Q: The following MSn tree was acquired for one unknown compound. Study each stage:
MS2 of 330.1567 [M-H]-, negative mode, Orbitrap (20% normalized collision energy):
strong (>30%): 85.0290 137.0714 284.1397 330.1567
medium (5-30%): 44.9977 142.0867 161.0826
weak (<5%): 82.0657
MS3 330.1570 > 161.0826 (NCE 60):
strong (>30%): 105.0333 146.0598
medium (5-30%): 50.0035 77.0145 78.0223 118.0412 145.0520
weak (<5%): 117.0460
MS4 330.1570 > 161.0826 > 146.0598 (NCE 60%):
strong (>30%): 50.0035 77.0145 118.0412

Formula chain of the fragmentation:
C16H20N5O3- -(C8H11NO3)-> C8H9N4- -(CH3)-> C7H6N4-
Q: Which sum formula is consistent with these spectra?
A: C16H21N5O3
Q: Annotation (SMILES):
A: Cc1nn(C)c2ncc(NC(=O)N3CCOC4(CCOC4)C3)cc12
Q: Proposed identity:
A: N-{1,3-dimethyl-1H-pyrazolo[3,4-b]pyridin-5-yl}-2,6-dioxa-9-azaspiro[4.5]decane-9-carboxamide
